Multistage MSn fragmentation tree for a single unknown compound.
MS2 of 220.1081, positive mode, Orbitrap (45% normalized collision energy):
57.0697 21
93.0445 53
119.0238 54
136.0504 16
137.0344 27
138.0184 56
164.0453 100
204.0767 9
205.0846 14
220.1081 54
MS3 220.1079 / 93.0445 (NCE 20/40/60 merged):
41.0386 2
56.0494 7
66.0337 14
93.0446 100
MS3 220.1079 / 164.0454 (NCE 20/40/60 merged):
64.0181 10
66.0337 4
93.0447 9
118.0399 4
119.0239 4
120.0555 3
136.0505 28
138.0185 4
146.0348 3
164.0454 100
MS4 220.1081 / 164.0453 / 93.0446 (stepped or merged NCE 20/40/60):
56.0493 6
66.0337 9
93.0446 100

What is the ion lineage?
C11H14N3O2+, minus C4H8 gives C7H6N3O2+
ADDUCT: [M+H]+
FORMULA: C11H13N3O2
SMILES: CC(C)(C)c1nnc2ccc(C(=O)O)cn12
